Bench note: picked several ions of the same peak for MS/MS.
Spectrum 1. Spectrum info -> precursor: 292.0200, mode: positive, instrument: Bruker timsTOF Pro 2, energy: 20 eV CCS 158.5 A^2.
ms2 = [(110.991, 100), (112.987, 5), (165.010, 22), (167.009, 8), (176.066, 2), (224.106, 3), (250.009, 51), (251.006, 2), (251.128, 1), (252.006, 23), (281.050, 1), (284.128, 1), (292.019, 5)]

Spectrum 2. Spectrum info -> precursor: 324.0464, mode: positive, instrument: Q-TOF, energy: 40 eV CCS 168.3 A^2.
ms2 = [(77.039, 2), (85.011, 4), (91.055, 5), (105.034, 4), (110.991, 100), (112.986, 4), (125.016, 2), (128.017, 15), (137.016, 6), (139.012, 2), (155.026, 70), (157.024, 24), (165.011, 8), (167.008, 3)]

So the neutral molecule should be 323.0389 from 292.0200 as [M+H-CH3OH]+, 323.0391 from 324.0464 as [M+H]+.
{"formula": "C15H14ClNO3S", "fragments": "from the [M+H]+ precursor, 165.011 C9H6ClO+; 155.026 C8H8ClO+; 137.016 C8H6Cl+; 128.017 C5H6NOS+; 110.991 C5H3OS+", "smiles": "O=C(CC(NC(=O)c1cccs1)c1ccccc1Cl)OC"}
